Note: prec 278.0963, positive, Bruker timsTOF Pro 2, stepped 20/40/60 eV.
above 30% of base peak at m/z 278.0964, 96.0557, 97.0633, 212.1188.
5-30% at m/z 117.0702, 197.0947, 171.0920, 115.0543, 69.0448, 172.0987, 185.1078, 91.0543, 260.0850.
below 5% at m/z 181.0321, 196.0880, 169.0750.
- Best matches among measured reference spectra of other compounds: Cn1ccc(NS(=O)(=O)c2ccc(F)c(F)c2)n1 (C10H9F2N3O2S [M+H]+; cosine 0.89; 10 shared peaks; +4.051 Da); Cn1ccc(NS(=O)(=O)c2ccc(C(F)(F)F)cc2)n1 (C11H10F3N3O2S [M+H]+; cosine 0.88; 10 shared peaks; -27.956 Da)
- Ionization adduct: [M+H]+
- Formulas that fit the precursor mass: C13H15N3O2S (+1.9 ppm), C12H17ClFNO3 (+3.3 ppm), C10H19ClF3NS (+4.1 ppm), C7H17F2N3O4S (-6.4 ppm), C15H13F2NO2 (-8.7 ppm); 31 CHNOPSFCl formulas within 10 ppm
- Empirical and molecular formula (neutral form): C13H15N3O2S
- Label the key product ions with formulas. 117.0702 C9H9+; 115.0543 C9H7+; 96.0557 C4H6N3+
- Compound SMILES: Cn1ccc(NS(=O)(=O)c2ccc3c(c2)CCC3)n1
